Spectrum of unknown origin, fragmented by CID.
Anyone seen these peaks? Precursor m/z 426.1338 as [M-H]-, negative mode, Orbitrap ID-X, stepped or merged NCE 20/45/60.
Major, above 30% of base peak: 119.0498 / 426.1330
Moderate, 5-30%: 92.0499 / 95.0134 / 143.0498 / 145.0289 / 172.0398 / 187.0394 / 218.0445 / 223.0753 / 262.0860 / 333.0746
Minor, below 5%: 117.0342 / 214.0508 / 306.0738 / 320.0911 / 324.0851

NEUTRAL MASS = 427.1420
FORMULA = C26H21NO5
RDBE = 17
SMILES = O=C(C=Cc1ccc(O)cc1)C(C(=O)C=Cc1ccc(O)cc1)C(=O)Nc1ccccc1
NAME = CMC2.24
